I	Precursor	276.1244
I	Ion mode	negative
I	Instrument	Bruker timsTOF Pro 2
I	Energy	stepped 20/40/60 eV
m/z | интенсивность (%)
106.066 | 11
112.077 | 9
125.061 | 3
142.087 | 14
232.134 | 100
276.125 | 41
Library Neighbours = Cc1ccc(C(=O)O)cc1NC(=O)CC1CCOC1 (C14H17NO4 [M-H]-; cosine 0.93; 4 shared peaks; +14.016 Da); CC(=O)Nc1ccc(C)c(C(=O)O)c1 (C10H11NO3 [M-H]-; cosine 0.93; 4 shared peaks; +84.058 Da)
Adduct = [M-H]-
Candidate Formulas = C15H19NO4 (+1.0 ppm), C10H20ClN5O2 (+4.1 ppm), C6H18F3N7S (+7.3 ppm); 15 CHNOPSFCl formulas within 10 ppm
Formula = C15H19NO4
Fragments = 232.134 C14H18NO2-; 142.087 C7H12NO2-; 125.061 C7H9O2-; 112.077 C6H10NO-; 106.066 C7H8N-
Rdbe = 7
Name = 4-methyl-3-[2-(oxan-4-yl)acetamido]benzoic acid
Smiles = Cc1ccc(C(=O)O)cc1NC(=O)CC1CCOCC1
